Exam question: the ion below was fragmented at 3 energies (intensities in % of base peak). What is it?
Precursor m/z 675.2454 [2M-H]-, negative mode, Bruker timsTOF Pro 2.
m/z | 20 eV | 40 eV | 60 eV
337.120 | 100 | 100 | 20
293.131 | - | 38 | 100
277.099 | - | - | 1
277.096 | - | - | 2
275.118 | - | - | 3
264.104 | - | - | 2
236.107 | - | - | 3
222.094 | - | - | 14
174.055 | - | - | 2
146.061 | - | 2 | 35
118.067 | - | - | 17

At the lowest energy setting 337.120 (C19H17N2O4-) is the base peak; at the highest, 293.131 (C18H17N2O2-) is.
Fragment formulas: 337.120 C19H17N2O4-; 293.131 C18H17N2O2-; 222.094 C15H12NO-; 146.061 C9H8NO-; 118.067 C8H8N-
Proposed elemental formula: C19H18N2O4
Predicted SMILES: c12ccc(C(=O)O)cc1CCN2C(=O)c1ccc(CNC(C)=O)cc1
